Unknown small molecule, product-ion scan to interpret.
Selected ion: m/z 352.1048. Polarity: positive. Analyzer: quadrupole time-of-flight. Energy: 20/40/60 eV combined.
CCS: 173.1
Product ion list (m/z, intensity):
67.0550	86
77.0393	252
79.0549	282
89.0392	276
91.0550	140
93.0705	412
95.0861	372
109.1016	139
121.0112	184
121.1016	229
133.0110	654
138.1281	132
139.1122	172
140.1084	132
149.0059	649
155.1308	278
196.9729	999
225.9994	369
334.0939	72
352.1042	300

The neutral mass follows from [M+H]+ as 352.1048 - 1.0073 = 351.0975 Da.
Candidate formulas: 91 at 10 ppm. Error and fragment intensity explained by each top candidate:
C10H19ClN7O3P -0.1 ppm, 57%
C10H18F4N3O4P +1.2 ppm, 70%
C13H20F2N3O2PS -1.9 ppm, 78%
C17H21NO3S2 +3.5 ppm, 78%
Result: C17H21NO3S2 (+3.5 ppm, RDBE 8). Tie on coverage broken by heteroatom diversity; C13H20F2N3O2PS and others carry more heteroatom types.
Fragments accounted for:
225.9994 C9H8NO2S2+, loss of C8H14O
196.9729 C8H5O2S2+, loss of C9H17NO
133.0110 C8H5S+, loss of C9H17NO3S
95.0861 C7H11+, loss of C10H11NO3S2
93.0705 C7H9+, loss of C10H13NO3S2
Candidate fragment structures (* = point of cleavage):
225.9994 *CNS(=O)(=O)c1csc2ccccc12
196.9729 *S(=O)(=O)c1csc2ccccc12
133.0110 *c1csc2ccccc12
Pretty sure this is O=S(=O)(NCC1CCOC2(CCC2)C1)c1csc2ccccc12 - formula checks out as C17H21NO3S2.
